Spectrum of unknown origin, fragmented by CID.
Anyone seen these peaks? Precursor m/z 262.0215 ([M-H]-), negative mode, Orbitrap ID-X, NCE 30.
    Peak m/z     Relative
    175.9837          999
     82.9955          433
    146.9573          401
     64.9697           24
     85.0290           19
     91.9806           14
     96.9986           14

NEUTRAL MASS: 263.0286
PRECURSOR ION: C9H12NO4S2-
FRAGMENTS: 175.9837 C5H6NO2S2-; 146.9573 C4H3O2S2-; 82.9955 C4H3S-
FORMULA: C9H13NO4S2
RDBE: 4
GROUPS: carboxylic acid, sulfonamide, thiophene
SMILES: CN(C(C)(C)C(=O)O)S(=O)(=O)c1cccs1
